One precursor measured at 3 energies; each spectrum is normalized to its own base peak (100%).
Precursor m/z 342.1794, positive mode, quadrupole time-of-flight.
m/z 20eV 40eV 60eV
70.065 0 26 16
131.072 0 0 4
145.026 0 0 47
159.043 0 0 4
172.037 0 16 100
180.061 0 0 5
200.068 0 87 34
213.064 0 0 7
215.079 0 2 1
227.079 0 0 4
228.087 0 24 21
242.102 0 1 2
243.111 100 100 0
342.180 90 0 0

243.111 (C12H14F3N2+) is most intense at low collision energy but is overtaken by 172.037 (C8H5F3N+) at high collision energy.
adduct: [M+H]+
fragments: 243.111 C12H14F3N2+, 228.087 C11H11F3N2+, 200.068 C10H9F3N+, 172.037 C8H5F3N+, 145.026 C7H4F3+, 70.065 C4H8N+
formula: C17H22F3N3O
smiles: O=C(CCN1CCN(c2cccc(C(F)(F)F)c2)CC1)NC1CC1
